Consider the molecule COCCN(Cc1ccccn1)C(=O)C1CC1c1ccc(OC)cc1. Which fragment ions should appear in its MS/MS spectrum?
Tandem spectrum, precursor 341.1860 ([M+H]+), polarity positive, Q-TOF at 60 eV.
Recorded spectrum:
77.0391 / 6 [C6H5+] | 91.0546 / 42 [C7H7+] | 92.0498 / 35 [C6H6N+] | 103.0545 / 11 [C8H7+] | 104.0623 / 17 [C8H8+] | 106.0655 / 5 [C7H8N+] | 107.0495 / 10 [C7H7O+] | 114.0466 / 28 [C9H6+] | 115.0544 / 58 [C9H7+] | 117.0702 / 12 [C9H9+] | 127.0548 / 16 [C10H7+] | 128.0621 / 16 [C10H8+] | 131.0495 / 70 [C9H7O+] | 132.0573 / 72 [C9H8O+] | 135.0922 / 10 [C8H11N2+] | 142.0417 / 60 [C10H6O+] | 144.0572 / 23 [C10H8O+] | 147.0809 / 13 [C10H11O+] | 157.0653 / 25 [C11H9O+] | 160.0522 / 100 [C10H8O2+]
